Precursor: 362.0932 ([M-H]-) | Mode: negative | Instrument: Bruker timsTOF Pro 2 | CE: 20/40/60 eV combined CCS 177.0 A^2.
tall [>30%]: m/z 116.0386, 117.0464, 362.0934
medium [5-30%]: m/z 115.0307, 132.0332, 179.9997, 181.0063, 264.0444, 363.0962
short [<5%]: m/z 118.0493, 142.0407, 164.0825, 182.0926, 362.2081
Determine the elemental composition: C15H17N5O4S. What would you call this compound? (3S,5R)-5-(3-ethyl-1,2,4-oxadiazol-5-yl)-1-{1H-pyrrolo[2,3-b]pyridine-3-sulfonyl}pyrrolidin-3-ol. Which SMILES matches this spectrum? c1(CC)noc(C2CC(O)CN2S(=O)(=O)c2c[nH]c3ncccc23)n1.
